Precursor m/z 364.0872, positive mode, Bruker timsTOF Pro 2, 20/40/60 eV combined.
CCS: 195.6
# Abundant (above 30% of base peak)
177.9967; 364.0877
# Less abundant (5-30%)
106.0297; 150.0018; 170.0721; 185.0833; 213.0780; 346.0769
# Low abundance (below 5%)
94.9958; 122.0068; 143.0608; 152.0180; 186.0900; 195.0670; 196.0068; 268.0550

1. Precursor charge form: [M+H]+
2. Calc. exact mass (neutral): 363.0790
3. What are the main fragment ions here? 346.0769 C18H12N5OS+, 213.0780 C11H9N4O+, 177.9967 C8H4NO2S+, 170.0721 C10H8N3+, 150.0018 C7H4NOS+
4. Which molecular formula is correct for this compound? C18H13N5O2S
5. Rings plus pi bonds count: 15
6. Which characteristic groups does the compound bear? amide; aniline nitrogen; benzene ring; furan; thiazole; pyrimidine
7. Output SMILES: O=C(Nc1ccc(Nc2ncccn2)cc1)c1csc(-c2ccoc2)n1
